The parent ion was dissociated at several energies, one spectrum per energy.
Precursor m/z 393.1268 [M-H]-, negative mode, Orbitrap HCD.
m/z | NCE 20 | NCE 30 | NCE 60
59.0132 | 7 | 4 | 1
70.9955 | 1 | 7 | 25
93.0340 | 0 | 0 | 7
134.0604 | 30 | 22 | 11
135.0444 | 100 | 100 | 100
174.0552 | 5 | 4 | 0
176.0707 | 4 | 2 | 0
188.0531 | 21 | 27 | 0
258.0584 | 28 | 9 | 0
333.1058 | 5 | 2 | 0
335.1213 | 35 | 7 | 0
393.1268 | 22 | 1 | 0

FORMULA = C22H22N2O3S
SMILES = CC(=O)c1ccc(OCC(=O)NCc2sc(-c3ccccc3C)nc2C)cc1
